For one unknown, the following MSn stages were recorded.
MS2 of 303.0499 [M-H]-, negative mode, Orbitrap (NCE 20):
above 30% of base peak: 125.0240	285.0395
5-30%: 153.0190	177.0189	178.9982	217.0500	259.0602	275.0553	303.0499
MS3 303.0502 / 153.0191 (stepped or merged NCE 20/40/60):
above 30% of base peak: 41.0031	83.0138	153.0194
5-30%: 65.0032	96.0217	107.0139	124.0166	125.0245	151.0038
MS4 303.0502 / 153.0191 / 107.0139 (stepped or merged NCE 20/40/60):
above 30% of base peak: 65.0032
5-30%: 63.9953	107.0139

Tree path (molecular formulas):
C15H11O7-, minus C8H6O3 gives C7H5O4-, minus CH2O2 gives C6H3O2-
What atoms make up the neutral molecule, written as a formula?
C15H12O7
So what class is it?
Flavans
What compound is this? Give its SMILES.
O=C1c2c(O)cc(O)cc2OC(c2ccc(O)c(O)c2)C1O
Any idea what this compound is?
Taxifolin
What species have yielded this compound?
Silybum marianum, Pinus sylvestris, Acacia mearnsii and 126 more
